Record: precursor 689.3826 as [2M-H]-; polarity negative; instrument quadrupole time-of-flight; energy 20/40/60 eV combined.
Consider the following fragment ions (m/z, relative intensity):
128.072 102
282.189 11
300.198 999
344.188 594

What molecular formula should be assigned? C20H27NO4
Which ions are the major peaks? 344.188 C20H26NO4-; 300.198 C19H26NO2-; 128.072 C6H10NO2-
Proposed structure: CC1(C)CCc2ccccc2C(NC(=O)C2(C(=O)O)CCOCC2)C1
